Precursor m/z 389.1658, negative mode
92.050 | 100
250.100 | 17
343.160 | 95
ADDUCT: [M+HCOO]-
FORMULA: C18H24N4OS
FRAGMENTS: 343.160 C18H23N4OS-, 250.100 C12H16N3OS-, 92.050 C6H6N-
SMILES: c1cccc(NC(=O)NCC2CCN(Cc3csc(C)n3)CC2)c1
NAME: 3-({1-[(2-methyl-1,3-thiazol-4-yl)methyl]piperidin-4-yl}methyl)-1-phenylurea
INSTRUMENT: Bruker timsTOF Pro 2
COLLISION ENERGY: 20 eV
CCS: 206.0
